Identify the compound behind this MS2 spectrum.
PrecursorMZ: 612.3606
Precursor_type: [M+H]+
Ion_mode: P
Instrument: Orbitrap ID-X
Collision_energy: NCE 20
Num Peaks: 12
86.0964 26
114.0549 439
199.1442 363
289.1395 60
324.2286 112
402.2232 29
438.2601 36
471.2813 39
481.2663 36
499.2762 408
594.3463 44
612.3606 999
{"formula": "C29H49N5O9", "name": "Destruxin Ed1", "smiles": "CCC(C)C1NC(=O)C2CCCN2C(=O)C(CC(O)CO)OC(=O)CCNC(=O)C(C)N(C)C(=O)C(C(C)C)N(C)C1=O", "reported_from": "Metarhizium anisopliae"}
